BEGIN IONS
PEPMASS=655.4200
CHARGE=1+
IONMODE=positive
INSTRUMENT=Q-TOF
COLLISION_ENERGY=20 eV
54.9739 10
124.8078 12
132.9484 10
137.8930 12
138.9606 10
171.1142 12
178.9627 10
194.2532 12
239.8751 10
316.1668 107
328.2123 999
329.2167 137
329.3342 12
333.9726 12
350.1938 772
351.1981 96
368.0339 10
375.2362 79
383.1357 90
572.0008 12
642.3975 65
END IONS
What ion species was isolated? [2M+H]+
Molecular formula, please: C18H25N5O
Precursor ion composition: C36H51N10O2+
